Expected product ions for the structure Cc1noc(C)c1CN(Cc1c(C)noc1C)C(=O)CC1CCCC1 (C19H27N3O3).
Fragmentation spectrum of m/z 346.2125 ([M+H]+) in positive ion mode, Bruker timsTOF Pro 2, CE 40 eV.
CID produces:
68.050 55
82.065 14
83.085 6
86.060 3
98.060 11
110.060 100
128.107 8
139.088 7
156.989 3
208.133 8
CCS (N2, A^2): 187.0
